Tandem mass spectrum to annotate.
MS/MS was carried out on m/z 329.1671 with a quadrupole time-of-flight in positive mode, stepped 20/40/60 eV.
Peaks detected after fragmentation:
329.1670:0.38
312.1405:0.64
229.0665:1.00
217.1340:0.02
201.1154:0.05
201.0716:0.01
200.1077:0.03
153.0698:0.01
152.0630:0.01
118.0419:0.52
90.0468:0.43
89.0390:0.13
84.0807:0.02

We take [M+H]+, so the intact neutral weighs 329.1671 - 1.0073 = 328.1598 Da.
Of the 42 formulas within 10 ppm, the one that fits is C19H21FN2O2 (+3.4 ppm, RDBE 10).
Product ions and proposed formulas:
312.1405 C19H19FNO2+, loss of ammonia (H3N)
229.0665 C14H10FO2+, loss of C5H12N2
90.0468 C7H6+, loss of C12H16FN2O2
89.0390 C7H5+, loss of C12H17FN2O2
Fragmentation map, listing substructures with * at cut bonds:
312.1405 *C1CCCN(C(=O)c2cccc(COc3cccc(F)c3)c2)C1
229.0665 *C(=O)c1cccc(COc2cccc(F)c2)c1
90.0468 *Cc1cccc(*)c1
89.0390 *Cc1cccc(*)c1
Result: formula C19H21FN2O2, SMILES NC1CCCN(C(=O)c2cccc(COc3cccc(F)c3)c2)C1
